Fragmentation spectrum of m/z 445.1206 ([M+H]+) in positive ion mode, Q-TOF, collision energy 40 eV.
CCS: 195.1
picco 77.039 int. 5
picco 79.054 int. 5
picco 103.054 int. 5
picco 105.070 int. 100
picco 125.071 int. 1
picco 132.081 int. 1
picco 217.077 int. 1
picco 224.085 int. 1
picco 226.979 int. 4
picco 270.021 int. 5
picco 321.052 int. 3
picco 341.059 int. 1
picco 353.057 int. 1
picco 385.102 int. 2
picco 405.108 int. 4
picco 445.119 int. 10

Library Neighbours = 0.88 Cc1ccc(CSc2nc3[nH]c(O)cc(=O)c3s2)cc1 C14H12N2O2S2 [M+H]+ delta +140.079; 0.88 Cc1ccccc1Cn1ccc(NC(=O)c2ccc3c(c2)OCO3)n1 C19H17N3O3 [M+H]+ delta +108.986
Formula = C20H20F4N2O3S
Precursor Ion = C20H21F4N2O3S+
Smiles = O=C1CC(CNS(=O)(=O)c2ccc(F)c(C(F)(F)F)c2)CN1CCc1ccccc1
Name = 4-fluoro-N-{[5-oxo-1-(2-phenylethyl)pyrrolidin-3-yl]methyl}-3-(trifluoromethyl)benzene-1-sulfonamide
